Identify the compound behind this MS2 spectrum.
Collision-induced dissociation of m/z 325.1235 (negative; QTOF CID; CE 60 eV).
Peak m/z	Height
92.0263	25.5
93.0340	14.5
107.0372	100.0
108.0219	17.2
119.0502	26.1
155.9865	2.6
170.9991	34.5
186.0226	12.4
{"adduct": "[M-H]-", "neutral_mass": "326.1300", "fragments": "186.0226 C7H8NO3S-; 170.9991 C6H5NO3S-; 93.0340 C6H5O-; 92.0263 C6H4O-", "formula": "C15H22N2O4S", "smiles": "CCNC(=O)C1(NS(=O)(=O)c2ccc(OC)cc2)CCCC1"}
